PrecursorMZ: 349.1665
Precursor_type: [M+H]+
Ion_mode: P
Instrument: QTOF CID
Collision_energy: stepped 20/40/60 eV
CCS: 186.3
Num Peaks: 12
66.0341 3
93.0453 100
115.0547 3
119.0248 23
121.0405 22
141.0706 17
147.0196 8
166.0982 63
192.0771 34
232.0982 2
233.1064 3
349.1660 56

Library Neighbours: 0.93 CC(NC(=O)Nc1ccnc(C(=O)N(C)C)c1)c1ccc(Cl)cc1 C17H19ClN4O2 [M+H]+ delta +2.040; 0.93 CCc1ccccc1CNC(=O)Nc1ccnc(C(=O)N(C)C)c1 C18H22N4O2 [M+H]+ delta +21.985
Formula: C20H20N4O2
Fragments: 192.0771 C9H10N3O2+, 166.0982 C8H12N3O+, 93.0453 C5H5N2+
Smiles: CN(C)C(=O)c1cc(NC(=O)NCc2ccc3ccccc3c2)ccn1
